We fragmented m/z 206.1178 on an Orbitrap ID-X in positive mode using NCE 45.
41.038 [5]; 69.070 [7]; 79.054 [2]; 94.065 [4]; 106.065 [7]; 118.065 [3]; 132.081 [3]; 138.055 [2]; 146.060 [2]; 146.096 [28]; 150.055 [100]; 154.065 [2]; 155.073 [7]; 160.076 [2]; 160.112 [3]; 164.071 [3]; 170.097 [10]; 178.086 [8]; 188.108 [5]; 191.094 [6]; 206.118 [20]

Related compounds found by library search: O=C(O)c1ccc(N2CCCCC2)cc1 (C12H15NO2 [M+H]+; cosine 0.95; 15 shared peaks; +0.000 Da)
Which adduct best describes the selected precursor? [M+H]+
Exact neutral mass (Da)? 205.1103
Formula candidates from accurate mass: C12H15NO2 (+1.2 ppm), C5H15N7S (-2.1 ppm), C9H16FNO3 (-4.4 ppm)
Write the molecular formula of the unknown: C12H15NO2
Fragment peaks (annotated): 170.097 C12H12N+, 150.055 C8H8NO2+, 146.096 C10H12N+
SMILES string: O=C(O)C(c1ccccc1)N1CCCC1
